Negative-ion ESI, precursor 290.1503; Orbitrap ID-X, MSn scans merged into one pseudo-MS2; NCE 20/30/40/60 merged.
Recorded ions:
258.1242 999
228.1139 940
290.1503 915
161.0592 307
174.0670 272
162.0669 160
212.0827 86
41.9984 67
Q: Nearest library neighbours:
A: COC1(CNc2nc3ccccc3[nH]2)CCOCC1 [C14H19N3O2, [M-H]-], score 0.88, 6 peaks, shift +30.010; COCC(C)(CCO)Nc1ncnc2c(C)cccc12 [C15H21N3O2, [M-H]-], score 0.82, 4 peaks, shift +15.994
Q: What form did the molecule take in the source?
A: [M-H]-
Q: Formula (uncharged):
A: C15H21N3O3
Q: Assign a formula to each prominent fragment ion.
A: 258.1242 C14H16N3O2-, 228.1139 C13H14N3O-, 174.0670 C9H8N3O-, 162.0669 C8H8N3O-, 161.0592 C8H7N3O-
Q: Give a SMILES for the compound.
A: COC1(CNc2cc(C)nc3onc(C)c23)CCOCC1
